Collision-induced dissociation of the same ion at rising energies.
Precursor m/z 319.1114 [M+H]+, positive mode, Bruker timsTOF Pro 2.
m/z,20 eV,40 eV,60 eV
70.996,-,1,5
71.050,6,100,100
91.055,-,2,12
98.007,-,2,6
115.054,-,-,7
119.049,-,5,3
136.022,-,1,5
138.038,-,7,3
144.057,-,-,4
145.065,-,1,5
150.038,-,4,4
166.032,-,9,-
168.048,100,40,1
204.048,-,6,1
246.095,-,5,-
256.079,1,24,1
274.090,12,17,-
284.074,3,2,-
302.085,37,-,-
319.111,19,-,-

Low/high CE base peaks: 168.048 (C8H10NOS+) / 71.050 (C4H7O+).
Formula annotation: C16H18N2O3S
2D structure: NC(=O)Cc1ccccc1OCc1csc(C2CCCO2)n1
